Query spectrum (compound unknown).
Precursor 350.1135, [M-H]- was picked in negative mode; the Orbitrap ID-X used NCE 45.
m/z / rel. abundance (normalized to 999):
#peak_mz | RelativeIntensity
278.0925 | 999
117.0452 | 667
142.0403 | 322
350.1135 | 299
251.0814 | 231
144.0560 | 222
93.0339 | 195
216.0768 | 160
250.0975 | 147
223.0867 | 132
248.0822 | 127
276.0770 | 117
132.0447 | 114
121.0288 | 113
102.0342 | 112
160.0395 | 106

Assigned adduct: [M-H]-. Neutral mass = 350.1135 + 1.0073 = 351.1208 Da.
Exam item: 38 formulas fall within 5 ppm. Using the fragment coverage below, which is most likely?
C13H18N7O3P -0.3 ppm, 100%
C14H18ClN7O2 -0.8 ppm, 100%
C19H17N3O4 -3.2 ppm, 100%
Fragment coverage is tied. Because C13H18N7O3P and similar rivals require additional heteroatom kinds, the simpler C19H17N3O4 is chosen (-3.2 ppm; RDBE 13).
How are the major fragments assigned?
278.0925 C16H12N3O2-, loss of C3H4O2
250.0975 C15H12N3O-, loss of C4H4O3
248.0822 C15H10N3O-, loss of C4H6O3
216.0768 C11H10N3O2-, loss of C8H6O2
144.0560 C8H6N3-, loss of C11H10O4
142.0403 C8H4N3-, loss of C11H12O4
93.0339 C6H5O-, loss of C13H11N3O3
Substructure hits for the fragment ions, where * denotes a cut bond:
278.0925 *c1nc(NCc2ccc3c(c2)OCO3)c2ccccc2n1
216.0768 *Nc1nc(C(=O)OCC)nc2ccccc12
144.0560 *Nc1nc(*)nc2ccccc12
142.0403 *Nc1nc(*)nc2ccccc12
The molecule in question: ETHYL 4-{[(2H-1,3-BENZODIOXOL-5-YL)METHYL]AMINO}QUINAZOLINE-2-CARBOXYLATE (C19H17N3O4), SMILES CCOC(=O)c1nc(NCc2ccc3c(c2)OCO3)c2ccccc2n1.
